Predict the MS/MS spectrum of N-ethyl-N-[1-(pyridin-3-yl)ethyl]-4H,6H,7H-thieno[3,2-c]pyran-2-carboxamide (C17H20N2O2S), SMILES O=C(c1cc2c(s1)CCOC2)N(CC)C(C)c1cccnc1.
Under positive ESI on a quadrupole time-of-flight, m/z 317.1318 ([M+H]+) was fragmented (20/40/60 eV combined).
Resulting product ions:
80.0502 <0.07>, 93.0580 <0.10>, 106.0658 <0.35>, 108.0814 <0.45>, 109.0113 <0.10>, 111.0269 <0.13>, 121.0766 <0.03>, 136.0221 <0.09>, 137.0060 <0.30>, 149.1078 <0.03>, 166.0327 <0.14>, 167.0167 <0.24>, 194.0639 <0.12>, 246.0954 <0.03>, 287.1218 <0.04>, 317.1327 <1.00>
Collision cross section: 182.2
